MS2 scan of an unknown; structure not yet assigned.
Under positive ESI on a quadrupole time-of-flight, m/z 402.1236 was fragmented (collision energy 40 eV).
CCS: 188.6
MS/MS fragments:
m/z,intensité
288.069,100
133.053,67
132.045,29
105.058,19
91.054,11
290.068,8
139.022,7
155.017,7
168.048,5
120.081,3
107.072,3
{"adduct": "[M+H]+", "formula": "C18H19N5O4S", "smiles": "C(=O)(NCc1n[nH]c(=O)[nH]1)c1ccc(N(C)S(=O)(=O)c2ccc(C)cc2)cc1"}
